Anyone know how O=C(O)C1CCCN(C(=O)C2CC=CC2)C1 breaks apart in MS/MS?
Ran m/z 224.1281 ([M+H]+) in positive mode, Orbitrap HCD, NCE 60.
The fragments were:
pic 41.0384 intensité 4 C3H5+; pic 55.0540 intensité 3 C4H7+; pic 56.0492 intensité 8 C3H6N+
pic 65.0382 intensité 7 C5H5+; pic 67.0539 intensité 100 C5H7+; pic 84.0804 intensité 55 C5H10N+
pic 112.0753 intensité 14 C6H10NO+; pic 130.0859 intensité 3 C6H12NO2+
